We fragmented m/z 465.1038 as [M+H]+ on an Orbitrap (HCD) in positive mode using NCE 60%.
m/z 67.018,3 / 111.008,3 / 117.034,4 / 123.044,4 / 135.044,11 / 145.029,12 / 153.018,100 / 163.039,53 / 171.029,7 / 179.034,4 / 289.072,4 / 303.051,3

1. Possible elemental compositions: C22H22ClFN2O4S (-1.6 ppm), C21H20O12 (+2.3 ppm), C20H21FN4O4S2 (-5.0 ppm); 198 CHNOPSFCl formulas within 5 ppm
2. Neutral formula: C21H20O12
3. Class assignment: Flavonoid glycosides
4. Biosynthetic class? Shikimates and Phenylpropanoids / Flavonoids
5. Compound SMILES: Oc1cc(OC2OC(C(=O)O)C(O)C(O)C2O)cc2c1C(=O)CC(c1ccc(O)c(O)c1)O2
6. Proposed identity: Eriodictyol 7-O-glucuronide
7. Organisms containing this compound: Chrysanthemum x morifolium, Chrysanthemum indicum
